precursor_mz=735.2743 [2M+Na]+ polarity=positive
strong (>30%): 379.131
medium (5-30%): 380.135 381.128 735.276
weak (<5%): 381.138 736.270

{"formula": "C17H20N6OS", "precursor_ion": "C34H40N12NaO2S2+", "instrument": "Bruker timsTOF Pro 2", "collision_energy": "20 eV", "ccs": "285.3"}
